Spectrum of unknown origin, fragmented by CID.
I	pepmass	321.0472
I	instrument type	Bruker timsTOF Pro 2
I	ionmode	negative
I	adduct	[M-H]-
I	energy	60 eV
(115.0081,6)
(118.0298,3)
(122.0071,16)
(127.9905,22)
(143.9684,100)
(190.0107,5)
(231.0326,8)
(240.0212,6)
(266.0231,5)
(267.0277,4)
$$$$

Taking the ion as [M-H]-, the neutral mass is 321.0472 + 1.0073 = 322.0545 Da.
Formula: C15H15ClN2O2S, +0.6 ppm, RDBE 9 (one of 98 candidates at 10 ppm).
Which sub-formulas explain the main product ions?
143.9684 C5H3ClNS-, loss of C10H11NO2
122.0071 C6H4NS-, loss of C9H10ClNO2
Substructure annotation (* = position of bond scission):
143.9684 *Sc1ccc(Cl)cn1
122.0071 *CSc1ccc(*)cn1
Assigned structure COc1cccc(CNC(=O)CSc2ccc(Cl)cn2)c1; molecular formula C15H15ClN2O2S.
